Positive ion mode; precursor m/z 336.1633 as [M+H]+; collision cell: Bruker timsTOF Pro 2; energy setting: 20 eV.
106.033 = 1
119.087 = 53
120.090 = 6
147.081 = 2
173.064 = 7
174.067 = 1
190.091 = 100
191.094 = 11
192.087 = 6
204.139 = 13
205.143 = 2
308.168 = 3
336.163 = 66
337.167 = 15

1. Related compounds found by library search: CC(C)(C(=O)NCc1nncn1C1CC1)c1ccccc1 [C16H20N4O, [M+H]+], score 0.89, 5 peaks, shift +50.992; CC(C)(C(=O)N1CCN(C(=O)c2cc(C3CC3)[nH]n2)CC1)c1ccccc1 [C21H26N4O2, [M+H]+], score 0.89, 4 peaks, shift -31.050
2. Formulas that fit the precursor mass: C18H25NO3S (+1.5 ppm), C8H23F2N7O3S (+2.7 ppm), C13H26ClN5OS (+4.1 ppm); 38 CHNOPSFCl formulas within 10 ppm
3. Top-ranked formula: C18H25NO3S
4. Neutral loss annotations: CO (carbon monoxide) to 308.168
5. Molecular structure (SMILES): CCc1cccc(CC(=O)N2CCCS(=O)(=O)CC2C2CC2)c1
